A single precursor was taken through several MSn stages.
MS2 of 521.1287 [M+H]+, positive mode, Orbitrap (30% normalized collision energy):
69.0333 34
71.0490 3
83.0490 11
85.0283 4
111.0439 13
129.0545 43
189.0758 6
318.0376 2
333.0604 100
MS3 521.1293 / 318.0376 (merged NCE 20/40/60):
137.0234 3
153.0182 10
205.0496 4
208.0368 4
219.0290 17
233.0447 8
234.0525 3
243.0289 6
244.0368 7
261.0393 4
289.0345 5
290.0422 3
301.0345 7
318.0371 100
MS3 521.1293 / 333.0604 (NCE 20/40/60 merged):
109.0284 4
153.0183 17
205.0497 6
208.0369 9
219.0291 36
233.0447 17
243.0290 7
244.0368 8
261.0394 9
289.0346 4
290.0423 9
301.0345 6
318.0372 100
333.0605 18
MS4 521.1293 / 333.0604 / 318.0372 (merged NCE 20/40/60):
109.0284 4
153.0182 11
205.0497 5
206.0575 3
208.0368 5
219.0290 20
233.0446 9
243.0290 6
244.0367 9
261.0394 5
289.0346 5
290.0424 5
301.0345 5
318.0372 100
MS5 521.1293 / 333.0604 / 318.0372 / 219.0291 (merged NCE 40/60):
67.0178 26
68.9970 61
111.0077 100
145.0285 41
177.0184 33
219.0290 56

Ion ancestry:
C24H25O13+, minus C9H15O5 gives C15H10O8+
C24H25O13+, minus C8H12O5 gives C16H13O8+, minus CH3 gives C15H10O8+, minus C4H3O3 gives C11H7O5+
1. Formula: C24H24O13
2. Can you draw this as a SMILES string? c1(O)cc(-c2oc3cc(O)cc(O)c3c(=O)c2OC2OC(C)C(OC(C)=O)C(O)C2O)cc(O)c1OC
